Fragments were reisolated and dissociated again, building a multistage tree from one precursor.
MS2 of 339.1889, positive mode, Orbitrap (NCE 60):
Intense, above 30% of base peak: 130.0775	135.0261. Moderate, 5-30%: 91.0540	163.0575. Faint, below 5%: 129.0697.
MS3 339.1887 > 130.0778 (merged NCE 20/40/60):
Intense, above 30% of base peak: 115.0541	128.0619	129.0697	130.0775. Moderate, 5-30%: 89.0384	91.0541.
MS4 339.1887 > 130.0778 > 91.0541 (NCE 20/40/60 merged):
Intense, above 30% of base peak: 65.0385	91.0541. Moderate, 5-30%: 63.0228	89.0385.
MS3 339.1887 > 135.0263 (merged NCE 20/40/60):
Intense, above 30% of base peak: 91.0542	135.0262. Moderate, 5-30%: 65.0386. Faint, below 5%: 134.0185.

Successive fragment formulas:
C21H27N2S+ -(C11H17N2S)-> C10H10+ -(C3H3)-> C7H7+
C21H27N2S+ -(C13H20N2)-> C8H7S+
{"adduct": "[M+H]+", "formula": "C21H26N2S", "smiles": "c1ccc(CN2CCN(C3CCCSc4ccccc43)CC2)cc1"}
